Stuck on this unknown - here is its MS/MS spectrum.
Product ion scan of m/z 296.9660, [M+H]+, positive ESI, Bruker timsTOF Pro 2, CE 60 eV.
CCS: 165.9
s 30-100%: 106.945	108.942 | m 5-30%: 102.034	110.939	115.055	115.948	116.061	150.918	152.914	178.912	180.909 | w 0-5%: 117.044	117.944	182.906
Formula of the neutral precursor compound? C12H6Cl2N2OS. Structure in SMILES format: N#Cc1cccc(NC(=O)c2cc(Cl)sc2Cl)c1. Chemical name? 2,5-dichloro-N-(3-cyanophenyl)thiophene-3-carboxamide.
